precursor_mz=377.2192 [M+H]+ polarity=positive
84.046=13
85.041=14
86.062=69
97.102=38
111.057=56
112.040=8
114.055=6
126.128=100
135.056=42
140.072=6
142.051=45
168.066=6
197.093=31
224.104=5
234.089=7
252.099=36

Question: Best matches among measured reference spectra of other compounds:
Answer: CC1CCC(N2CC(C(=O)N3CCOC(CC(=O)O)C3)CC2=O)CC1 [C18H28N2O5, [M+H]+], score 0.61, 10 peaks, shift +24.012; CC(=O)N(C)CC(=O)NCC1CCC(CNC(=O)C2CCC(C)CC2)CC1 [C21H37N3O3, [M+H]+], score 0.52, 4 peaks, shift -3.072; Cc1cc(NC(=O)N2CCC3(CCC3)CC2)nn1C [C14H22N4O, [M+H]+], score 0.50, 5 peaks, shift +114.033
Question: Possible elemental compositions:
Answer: C20H24N8 (-1.2 ppm), C19H28N4O4 (+2.3 ppm), C14H28F4N4O3 (+5.8 ppm), C12H25FN10O3 (+6.4 ppm), C18H33ClF4O (-9.8 ppm); 44 CHNOPSFCl formulas within 10 ppm
Question: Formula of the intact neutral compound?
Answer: C19H28N4O4
Question: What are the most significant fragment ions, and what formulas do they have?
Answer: 126.128 C8H16N+, 111.057 C5H7N2O+, 86.062 C4H8NO+
Question: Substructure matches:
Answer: amide; lactam; alcohol; pyrrolidine
Question: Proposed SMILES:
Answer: C1(=O)CC(C(=O)N2CC(O)CC2c2nnc(C)o2)CN1C1CCC(C)CC1
Question: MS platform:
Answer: Bruker timsTOF Pro 2
Question: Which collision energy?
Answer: 40 eV
Question: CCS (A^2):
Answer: 190.1
